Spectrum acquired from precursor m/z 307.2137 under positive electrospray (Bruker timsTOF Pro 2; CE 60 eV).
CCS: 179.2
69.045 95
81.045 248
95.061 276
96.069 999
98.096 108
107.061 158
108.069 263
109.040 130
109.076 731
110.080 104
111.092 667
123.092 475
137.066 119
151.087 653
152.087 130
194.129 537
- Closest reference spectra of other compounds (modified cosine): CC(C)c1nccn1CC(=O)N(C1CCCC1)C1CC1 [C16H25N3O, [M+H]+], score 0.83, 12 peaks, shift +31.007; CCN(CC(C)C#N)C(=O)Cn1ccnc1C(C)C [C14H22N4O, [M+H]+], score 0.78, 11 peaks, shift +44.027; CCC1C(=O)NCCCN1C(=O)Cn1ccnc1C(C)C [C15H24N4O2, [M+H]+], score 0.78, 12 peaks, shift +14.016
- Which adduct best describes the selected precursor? [M+H]+
- Possible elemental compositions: C9H26N10S (+0.5 ppm), C16H26N4O2 (+2.8 ppm), C9H23FN10O (+7.8 ppm); 11 CHNOPSFCl formulas within 10 ppm
- Based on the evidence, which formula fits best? C16H26N4O2
- Parent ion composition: C16H27N4O2+
- Write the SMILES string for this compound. CC(NC(=O)Cn1ccnc1C(C)C)C(=O)N1CCCCC1
